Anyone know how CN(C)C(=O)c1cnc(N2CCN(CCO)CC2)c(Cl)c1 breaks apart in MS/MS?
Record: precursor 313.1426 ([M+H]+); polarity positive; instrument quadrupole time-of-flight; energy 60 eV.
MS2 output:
**abundant (>30%)** 183.033 [C8H8ClN2O+]; 153.022 [C7H6ClN2+]; 111.995 [C5H3ClN+]; 155.038 [C7H8ClN2+]; 154.029
**less abundant (5-30%)** 128.027; 119.061 [C7H7N2+]; 156.022; 72.045 [C3H6NO+]; 114.011 [C5H5ClN+]; 118.055; 92.050 [C6H6N+]; 181.017 [C8H6ClN2O+]; 139.990 [C6H3ClNO+]; 93.058 [C6H7N+]; 88.077 [C4H10NO+]; 70.066 [C4H8N+]; 179.038 [C9H8ClN2+]; 76.019 [C5H2N+]; 90.035
